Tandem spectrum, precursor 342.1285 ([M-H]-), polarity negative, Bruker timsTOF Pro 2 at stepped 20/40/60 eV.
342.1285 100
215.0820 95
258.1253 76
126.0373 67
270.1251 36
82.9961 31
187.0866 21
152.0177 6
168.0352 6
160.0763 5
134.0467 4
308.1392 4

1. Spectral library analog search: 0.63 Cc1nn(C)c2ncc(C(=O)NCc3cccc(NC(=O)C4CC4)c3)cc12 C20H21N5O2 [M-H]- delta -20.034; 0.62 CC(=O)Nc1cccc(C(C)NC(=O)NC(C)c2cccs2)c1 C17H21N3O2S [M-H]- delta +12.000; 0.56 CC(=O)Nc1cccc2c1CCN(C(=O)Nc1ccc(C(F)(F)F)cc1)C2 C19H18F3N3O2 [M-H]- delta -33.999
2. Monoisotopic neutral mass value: 343.1354
3. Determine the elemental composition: C18H21N3O2S
4. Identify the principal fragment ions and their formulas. 258.1253 C14H16N3O2-, 215.0820 C12H11N2O2-, 187.0866 C11H11N2O-, 168.0352 C7H8N2OS-, 160.0763 C10H10NO-, 152.0177 C7H6NOS-, 126.0373 C6H8NS-, 82.9961 C4H3S-
5. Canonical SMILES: CC(NC(=O)NCc1cccc(N2CCCC2=O)c1)c1cccs1
6. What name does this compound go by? 1-{[3-(2-oxopyrrolidin-1-yl)phenyl]methyl}-3-[1-(thiophen-2-yl)ethyl]urea
